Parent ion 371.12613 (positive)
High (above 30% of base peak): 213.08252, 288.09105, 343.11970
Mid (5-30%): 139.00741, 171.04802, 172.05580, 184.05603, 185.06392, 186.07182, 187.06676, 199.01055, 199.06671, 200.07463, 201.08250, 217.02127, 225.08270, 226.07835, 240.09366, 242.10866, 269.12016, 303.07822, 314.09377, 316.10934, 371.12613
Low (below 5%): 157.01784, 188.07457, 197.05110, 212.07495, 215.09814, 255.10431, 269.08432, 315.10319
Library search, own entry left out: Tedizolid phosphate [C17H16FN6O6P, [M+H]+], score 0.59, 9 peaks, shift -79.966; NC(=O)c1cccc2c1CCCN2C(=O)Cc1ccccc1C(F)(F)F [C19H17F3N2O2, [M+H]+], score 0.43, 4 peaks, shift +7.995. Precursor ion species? [M+H]+. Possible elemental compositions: C17H15FN6O3 (-0.3 ppm), C11H23ClN6O4S (-0.4 ppm), C11H22F4N2O5S (+0.8 ppm), C9H17ClF2N10O2 (-1.1 ppm), C13H23ClF4O5 (+5.0 ppm); 60 CHNOPSFCl formulas within 5 ppm. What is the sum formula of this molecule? C17H15FN6O3. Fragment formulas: 303.07822 C16H8FN6+, 213.08252 C13H10FN2+, 199.06671 C12H8FN2+. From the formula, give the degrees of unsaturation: 13. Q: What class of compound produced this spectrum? Pyridines and derivatives / Phenylpyridines. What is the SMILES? Cn1nnc(-c2ccc(-c3ccc(N4CC(CO)OC4=O)cc3F)cn2)n1. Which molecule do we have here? Tedizolid. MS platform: Orbitrap ID-X. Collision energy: NCE 20/30/60 merged.
